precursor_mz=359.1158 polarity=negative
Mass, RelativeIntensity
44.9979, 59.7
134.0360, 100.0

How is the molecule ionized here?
[M+HCOO]-
Possible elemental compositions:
C16H15FN4O2 (-1.0 ppm), C19H14N4O (+2.7 ppm), C11H18F4N4S (-3.9 ppm), C10H21Cl2FN6 (-4.1 ppm), C13H16F2N4O3 (-4.6 ppm); 26 CHNOPSFCl formulas within 5 ppm
Which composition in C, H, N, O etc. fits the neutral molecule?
C16H15FN4O2
Structure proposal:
O=C(CCn1ccn2nccc2c1=O)NCc1ccc(F)cc1
Name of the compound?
N-[(4-fluorophenyl)methyl]-3-{4-oxo-4H,5H-pyrazolo[1,5-a]pyrazin-5-yl}propanamide
Instrument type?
Orbitrap ID-X
Collision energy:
NCE 60%
